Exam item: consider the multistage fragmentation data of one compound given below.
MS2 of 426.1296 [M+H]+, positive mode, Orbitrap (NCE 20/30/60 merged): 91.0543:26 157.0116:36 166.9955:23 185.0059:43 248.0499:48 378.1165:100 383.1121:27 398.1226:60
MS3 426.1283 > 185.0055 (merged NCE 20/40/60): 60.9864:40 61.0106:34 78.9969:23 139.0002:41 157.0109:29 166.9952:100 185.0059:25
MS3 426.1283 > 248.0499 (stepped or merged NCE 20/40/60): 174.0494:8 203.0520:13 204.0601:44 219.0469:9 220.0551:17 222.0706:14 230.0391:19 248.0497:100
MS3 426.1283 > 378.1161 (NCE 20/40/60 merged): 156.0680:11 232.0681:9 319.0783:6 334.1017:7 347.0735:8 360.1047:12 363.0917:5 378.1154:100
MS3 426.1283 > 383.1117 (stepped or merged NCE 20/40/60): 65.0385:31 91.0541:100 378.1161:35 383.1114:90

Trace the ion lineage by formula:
C20H15F3N7O+ -(FHN2)-> C20H14F2N5O+
Composition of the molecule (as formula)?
C20H14F3N7O
What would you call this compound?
4-[5-[1-(4-methylphenyl)-1H-tetraazol-5-yl]-4-(trifluoromethyl)-2-pyrimidinyl]benzamide
Structure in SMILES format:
Cc1ccc(-n2nnnc2-c2cnc(-c3ccc(C(N)=O)cc3)nc2C(F)(F)F)cc1
